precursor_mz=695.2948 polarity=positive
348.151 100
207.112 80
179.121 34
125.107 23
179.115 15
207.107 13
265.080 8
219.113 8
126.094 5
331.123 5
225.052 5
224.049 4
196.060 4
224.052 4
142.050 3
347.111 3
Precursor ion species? [2M+H]+. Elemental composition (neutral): C18H19F2N3O2. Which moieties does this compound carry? lactam; benzene ring; aryl fluoride. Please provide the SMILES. O=C1CC(c2nc(CC3CCCC3)no2)CN1c1c(F)cccc1F. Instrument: Bruker timsTOF Pro 2. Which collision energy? 40 eV. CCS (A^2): 260.2.
